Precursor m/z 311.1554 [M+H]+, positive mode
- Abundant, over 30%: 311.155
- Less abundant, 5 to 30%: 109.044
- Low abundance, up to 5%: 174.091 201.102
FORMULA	C19H19FN2O
FRAGMENTS	109.044 C7H6F+
DIAGNOSTIC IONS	109.044 = fluorobenzyl
SMILES	Fc1ccccc1CN1CCCC(c2nc3ccccc3o2)C1
INSTRUMENT	Orbitrap ID-X
COLLISION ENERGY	NCE 20%
